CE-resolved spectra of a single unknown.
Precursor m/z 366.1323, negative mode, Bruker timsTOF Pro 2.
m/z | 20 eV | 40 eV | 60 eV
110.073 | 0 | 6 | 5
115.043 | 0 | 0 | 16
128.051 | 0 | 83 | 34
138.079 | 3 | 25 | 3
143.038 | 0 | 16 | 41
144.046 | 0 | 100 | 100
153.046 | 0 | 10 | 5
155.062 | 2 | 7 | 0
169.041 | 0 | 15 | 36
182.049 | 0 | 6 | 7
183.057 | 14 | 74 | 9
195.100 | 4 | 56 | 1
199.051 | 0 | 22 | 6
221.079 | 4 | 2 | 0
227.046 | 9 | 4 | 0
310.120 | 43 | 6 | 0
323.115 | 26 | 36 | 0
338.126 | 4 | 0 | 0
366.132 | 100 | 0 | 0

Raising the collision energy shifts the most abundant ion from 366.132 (C17H16N7O3-) to 144.046 (C9H6NO-).
Question: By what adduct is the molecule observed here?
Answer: [M-H]-
Question: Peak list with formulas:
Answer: 199.051 C11H7N2O2-, 195.100 C7H11N6O-, 183.057 C11H7N2O-, 169.041 C10H5N2O-, 153.046 C10H5N2-, 144.046 C9H6NO-, 138.079 C5H8N5-, 128.051 C9H6N-
Question: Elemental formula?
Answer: C17H17N7O3
Question: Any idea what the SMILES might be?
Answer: O=C(NCC(=O)N1CCC(c2nn[nH]n2)C1)c1cnc2ccccc2c1O
